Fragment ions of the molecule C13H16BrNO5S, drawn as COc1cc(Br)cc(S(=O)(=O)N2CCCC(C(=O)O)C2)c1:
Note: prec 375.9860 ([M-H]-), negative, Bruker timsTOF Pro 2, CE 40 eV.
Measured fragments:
strong (>30%): 331.996
medium (5-30%): 78.919 186.941 248.923 263.934
weak (<5%): 234.908
